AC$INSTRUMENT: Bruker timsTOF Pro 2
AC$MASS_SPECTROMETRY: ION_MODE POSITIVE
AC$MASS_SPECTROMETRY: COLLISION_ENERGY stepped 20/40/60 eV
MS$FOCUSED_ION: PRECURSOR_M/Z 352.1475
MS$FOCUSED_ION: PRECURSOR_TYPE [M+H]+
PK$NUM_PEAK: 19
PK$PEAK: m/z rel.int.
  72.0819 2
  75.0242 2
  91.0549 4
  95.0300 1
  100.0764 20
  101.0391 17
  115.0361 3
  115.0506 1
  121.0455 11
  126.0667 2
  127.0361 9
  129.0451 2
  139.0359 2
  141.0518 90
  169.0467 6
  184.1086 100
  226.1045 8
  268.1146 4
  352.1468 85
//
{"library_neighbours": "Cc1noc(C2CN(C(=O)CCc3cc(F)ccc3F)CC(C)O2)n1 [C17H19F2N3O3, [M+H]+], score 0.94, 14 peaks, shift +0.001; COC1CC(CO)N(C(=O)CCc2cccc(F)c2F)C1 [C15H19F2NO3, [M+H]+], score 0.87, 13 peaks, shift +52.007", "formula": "C17H19F2N3O3", "diagnostic_ions": "100.0764 = methylene-morpholinium", "rdbe": "9", "smiles": "c1ccc(F)c(F)c1CCC(=O)N1CC(C)OC(c2nc(C)no2)C1"}
